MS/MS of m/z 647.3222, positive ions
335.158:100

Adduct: [2M+Na]+
Neutral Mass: 312.1685
Formula: C15H24N2O5
Precursor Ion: C30H48N4NaO10+
Instrument: Bruker timsTOF Pro 2
Collision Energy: 40 eV
Ccs: 226.6
